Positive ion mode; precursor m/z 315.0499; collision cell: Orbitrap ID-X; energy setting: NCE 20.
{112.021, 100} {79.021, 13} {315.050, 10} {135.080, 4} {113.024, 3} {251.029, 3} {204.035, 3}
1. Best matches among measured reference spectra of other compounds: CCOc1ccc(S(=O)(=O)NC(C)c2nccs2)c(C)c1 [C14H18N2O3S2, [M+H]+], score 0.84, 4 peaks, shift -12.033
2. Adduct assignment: [M]+
3. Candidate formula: C15H13N3OS2
4. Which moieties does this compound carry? amide, thiol, benzene ring, pyridine, thiazole
5. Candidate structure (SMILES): O=C(NCCc1nccs1)c1cnc2c(S)cccc2c1
